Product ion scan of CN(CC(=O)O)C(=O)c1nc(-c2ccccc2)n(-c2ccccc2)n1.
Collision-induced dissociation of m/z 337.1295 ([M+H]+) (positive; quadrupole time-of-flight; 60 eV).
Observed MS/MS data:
Minor, up to 5%: 116.0506, 145.0406 | Intermediate, 5 to 30%: 89.0397, 129.0456 [C8H5N2+], 248.0828 [C15H10N3O+] | Dominant, over 30%: 77.0400 [C6H5+], 90.0352, 117.0459
